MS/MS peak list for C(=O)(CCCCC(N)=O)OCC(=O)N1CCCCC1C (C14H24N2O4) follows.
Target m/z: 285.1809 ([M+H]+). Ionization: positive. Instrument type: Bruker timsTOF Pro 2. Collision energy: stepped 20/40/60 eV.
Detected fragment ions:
Abundant (> 30 %): m/z 100.0762 [C5H10NO+], 111.0446 [C6H7O2+], 128.0712 [C6H10NO2+], 158.1183 [C8H16NO2+]
Less abundant (5–30 %): m/z 82.0661 [C5H8N+], 83.0499 [C5H7O+], 98.0971 [C6H12N+], 110.0606 [C6H8NO+], 268.1549 [C14H22NO4+], 285.1818 [C14H25N2O4+]
Low abundance (≤ 5 %): m/z 88.0404 [C3H6NO2+], 100.1125 [C6H14N+], 140.1074 [C8H14NO+], 250.1447 [C14H20NO3+]
